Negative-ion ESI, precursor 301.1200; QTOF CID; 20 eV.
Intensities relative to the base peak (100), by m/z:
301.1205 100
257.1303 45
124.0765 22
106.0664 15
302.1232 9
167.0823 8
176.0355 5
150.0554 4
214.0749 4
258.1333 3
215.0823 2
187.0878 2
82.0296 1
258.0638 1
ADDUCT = [M-H]-
FORMULA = C16H18N2O4
PRECURSOR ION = C16H17N2O4-
GROUPS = carboxylic acid, amide, benzene ring
SMILES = Cc1ccc(C(=O)O)cc1NC(=O)c1nc(C(C)C)oc1C
NAME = 4-methyl-3-[5-methyl-2-(propan-2-yl)-1,3-oxazole-4-amido]benzoic acid
